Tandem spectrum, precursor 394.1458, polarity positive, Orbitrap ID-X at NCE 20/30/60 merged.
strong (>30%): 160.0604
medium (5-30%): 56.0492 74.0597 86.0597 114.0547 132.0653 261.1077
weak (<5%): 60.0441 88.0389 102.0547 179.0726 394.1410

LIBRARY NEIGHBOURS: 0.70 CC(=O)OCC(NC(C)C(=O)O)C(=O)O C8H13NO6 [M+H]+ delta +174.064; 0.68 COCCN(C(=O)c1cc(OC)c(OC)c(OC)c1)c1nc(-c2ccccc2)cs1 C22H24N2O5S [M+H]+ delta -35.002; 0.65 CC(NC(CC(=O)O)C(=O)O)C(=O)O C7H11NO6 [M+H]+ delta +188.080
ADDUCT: [M+H]+
CANDIDATE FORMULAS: C14H23N3O10 (+0.5 ppm), C15H21F6NO4 (+2.7 ppm), C19H19N7OS (+3.4 ppm); 62 CHNOPSFCl formulas within 5 ppm
FORMULA: C14H23N3O10
NAME: Pentetic acid
SMILES: O=C(O)CN(CCN(CC(=O)O)CC(=O)O)CCN(CC(=O)O)CC(=O)O
